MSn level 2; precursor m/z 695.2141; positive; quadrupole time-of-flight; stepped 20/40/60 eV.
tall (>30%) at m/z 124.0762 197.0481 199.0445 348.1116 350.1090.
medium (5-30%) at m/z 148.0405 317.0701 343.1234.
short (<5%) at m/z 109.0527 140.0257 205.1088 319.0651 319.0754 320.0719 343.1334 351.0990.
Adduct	[2M+H]+
Formula	C17H18ClN3O3
Fragments	348.1116 C17H19ClN3O3+, 197.0481 C9H10ClN2O+, 148.0405 C8H6NO2+, 124.0762 C7H10NO+
Smiles	CNC(=O)c1ccc(Cl)c(NCC(=O)Nc2ccccc2OC)c1
